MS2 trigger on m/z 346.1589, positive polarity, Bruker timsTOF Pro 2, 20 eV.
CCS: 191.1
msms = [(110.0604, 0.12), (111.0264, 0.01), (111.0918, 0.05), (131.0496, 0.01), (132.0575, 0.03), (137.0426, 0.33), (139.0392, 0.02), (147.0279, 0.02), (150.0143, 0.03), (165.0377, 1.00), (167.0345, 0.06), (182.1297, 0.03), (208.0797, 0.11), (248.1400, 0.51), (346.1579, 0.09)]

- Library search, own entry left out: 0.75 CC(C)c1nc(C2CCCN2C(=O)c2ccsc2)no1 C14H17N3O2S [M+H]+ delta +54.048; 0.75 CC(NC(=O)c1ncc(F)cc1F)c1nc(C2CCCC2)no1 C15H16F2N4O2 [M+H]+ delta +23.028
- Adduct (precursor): [M+H]+
- Exact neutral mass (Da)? 345.1511
- Determine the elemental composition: C18H23N3O2S
- Give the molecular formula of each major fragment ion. 248.1400 C13H18N3O2+; 165.0377 C9H9OS+; 137.0426 C8H9S+
- Which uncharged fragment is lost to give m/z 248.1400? C5H6S
- Structure, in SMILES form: Cc1ccc(C2CC2C(=O)NC(C)c2nc(C3CCCC3)no2)s1
